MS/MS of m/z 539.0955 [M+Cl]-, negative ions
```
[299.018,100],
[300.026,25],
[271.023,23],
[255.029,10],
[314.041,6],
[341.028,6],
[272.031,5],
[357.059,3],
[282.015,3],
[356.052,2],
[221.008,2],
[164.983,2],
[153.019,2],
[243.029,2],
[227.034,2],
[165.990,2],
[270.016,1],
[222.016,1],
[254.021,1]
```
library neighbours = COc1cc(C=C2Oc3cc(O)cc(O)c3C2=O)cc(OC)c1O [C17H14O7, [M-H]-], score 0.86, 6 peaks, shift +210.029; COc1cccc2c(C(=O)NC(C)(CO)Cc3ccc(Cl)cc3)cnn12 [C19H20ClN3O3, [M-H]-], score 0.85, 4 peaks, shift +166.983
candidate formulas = C22H25F4N2O3PS (+0.3 ppm), C17H27ClF2N4O7S (+0.8 ppm), C24H24O12 (-1.3 ppm), C34H17FN2O2 (-2.6 ppm); 262 CHNOPSFCl formulas within 5 ppm
formula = C24H24O12
class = Phenylpropanoids and polyketides > Flavonoids > Flavonoid glycosides
smiles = c1(-c2oc3c(OC(C)=O)c(OC)cc(O)c3c(=O)c2OC2OC(C)C(O)C(O)C2O)ccc(O)cc1
instrument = Orbitrap ID-X
collision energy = 60% (normalized)
